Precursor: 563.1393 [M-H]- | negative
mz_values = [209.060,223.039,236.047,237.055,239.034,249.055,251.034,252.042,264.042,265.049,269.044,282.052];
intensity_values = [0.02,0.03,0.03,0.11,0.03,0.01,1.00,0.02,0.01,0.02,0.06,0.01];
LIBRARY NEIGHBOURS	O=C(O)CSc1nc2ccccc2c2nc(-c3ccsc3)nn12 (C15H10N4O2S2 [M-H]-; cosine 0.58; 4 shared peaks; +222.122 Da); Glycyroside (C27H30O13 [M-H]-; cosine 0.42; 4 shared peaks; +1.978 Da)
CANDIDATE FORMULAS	C25H27Cl2FN6O4 (+1.9 ppm), C26H28O14 (-2.4 ppm), C27H24N4O10 (-4.7 ppm); 384 CHNOPSFCl formulas within 5 ppm
FORMULA	C26H28O14
PRECURSOR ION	C26H27O14-
FRAGMENTS	269.044 C15H9O5-; 251.034 C15H7O4-; 237.055 C15H9O3-
NP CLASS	Polyketides / Polycyclic aromatic polyketides
SMILES	O=C1c2ccccc2C(=O)c2c1cc(OC1OC(COC3OCC(O)C(O)C3O)C(O)C(O)C1O)c(CO)c2O
NAME	Lucidin-3-O-primveroside
INSTRUMENT	Orbitrap ID-X
COLLISION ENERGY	NCE 60%
